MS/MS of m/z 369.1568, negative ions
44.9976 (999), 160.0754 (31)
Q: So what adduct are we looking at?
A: [M+HCOO]-
Q: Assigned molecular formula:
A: C18H20N4O2
Q: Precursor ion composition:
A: C19H21N4O4-
Q: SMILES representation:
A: CNC(=O)C1CCCN(C(=O)c2cncnc2-c2ccccc2)C1
Q: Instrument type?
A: Orbitrap ID-X
Q: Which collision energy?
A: NCE 60%
